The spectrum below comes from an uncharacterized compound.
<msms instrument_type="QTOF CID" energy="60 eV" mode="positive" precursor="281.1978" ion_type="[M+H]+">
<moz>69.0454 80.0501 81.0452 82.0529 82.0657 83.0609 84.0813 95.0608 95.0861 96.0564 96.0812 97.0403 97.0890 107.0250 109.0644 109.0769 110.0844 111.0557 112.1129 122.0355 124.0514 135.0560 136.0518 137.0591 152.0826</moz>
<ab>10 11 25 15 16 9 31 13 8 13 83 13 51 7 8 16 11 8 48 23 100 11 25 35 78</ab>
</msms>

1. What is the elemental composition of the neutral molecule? C14H24N4O2
2. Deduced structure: CCc1nn(C)cc1NC(=O)N1CCCC1C(C)(C)O
